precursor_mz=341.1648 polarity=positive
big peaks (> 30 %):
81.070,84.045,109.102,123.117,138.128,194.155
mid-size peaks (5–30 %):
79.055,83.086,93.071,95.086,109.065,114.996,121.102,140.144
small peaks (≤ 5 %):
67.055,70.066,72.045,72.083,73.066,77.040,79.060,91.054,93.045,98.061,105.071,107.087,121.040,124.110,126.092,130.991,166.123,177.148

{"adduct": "[M+H]+", "candidate_formulas": "C15H24N4O3S (+1.8 ppm), C14H27Cl2FN4 (-6.3 ppm), C17H22F2N2O3 (-6.8 ppm), C11H26ClN6O2P (+9.4 ppm); 46 CHNOPSFCl formulas within 10 ppm", "formula": "C15H24N4O3S", "fragments": "194.155 C12H20NO+; 138.128 C9H16N+; 123.117 C9H15+; 84.045 C4H6NO+; 81.070 C6H9+", "smiles": "c1nn(CCC(=O)N2CC(C)(C)C3CCCC32)cc1S(N)(=O)=O", "instrument": "Bruker timsTOF Pro 2", "collision_energy": "60 eV", "ccs": "185.7"}
